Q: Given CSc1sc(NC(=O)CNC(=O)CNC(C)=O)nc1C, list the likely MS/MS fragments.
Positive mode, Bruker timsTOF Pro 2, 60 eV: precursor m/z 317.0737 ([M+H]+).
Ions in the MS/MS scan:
strong (>30%): 113.017 145.997 161.021
medium (5-30%): 102.967 128.971 143.994
weak (<5%): 87.014 157.998
CCS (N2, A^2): 167.7
